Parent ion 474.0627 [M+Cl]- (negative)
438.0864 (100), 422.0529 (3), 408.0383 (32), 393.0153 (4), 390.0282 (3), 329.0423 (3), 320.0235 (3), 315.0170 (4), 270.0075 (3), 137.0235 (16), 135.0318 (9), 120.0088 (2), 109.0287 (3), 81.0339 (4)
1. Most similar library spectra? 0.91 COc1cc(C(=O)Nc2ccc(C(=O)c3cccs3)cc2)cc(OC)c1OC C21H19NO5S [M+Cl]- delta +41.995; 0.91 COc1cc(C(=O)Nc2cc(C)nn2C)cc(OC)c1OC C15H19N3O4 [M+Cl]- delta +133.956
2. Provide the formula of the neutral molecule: C22H18ClN3O5
3. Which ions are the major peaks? 438.0864 C22H17ClN3O5-; 408.0383 C20H11ClN3O5-
4. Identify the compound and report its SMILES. COc1cc(C(=O)Nc2ccc(Cl)c(-c3nc4ncccc4o3)c2)cc(OC)c1OC
5. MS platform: Orbitrap ID-X
6. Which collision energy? NCE 15/20/60 merged
